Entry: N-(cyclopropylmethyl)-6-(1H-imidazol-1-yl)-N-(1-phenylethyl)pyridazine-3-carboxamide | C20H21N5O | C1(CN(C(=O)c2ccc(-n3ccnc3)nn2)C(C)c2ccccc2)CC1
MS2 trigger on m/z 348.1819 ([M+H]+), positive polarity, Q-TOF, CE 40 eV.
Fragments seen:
BEGIN PEAKS
(244.120,100) C12H14N5O+
(79.029,56) C4H3N2+
(174.128,36) C12H16N+
(120.081,29) C8H10N+
(105.070,18) C8H9+
(190.073,17) C8H8N5O+
(145.102,16) C11H13+
(147.066,16) C7H7N4+
END PEAKS
